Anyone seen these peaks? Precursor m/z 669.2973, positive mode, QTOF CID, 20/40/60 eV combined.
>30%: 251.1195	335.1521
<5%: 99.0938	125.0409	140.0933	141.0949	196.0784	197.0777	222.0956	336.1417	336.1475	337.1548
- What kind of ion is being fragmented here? [2M+H]+
- Monoisotopic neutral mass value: 334.1441
- Identify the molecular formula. C16H19FN4O3
- Assign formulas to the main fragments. 251.1195 C13H16FN2O2+
- What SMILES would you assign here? Cc1nc(CN2CCN(C(=O)COc3ccccc3F)CC2)no1
